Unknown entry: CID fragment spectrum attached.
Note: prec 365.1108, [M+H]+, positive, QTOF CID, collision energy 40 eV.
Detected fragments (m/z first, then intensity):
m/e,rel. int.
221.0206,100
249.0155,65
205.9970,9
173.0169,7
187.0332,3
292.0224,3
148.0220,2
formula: C16H20N4O2S2
smiles: CC(C)(C)NC(=O)NC(=O)CSc1ncnc2sc3c(c12)CCC3
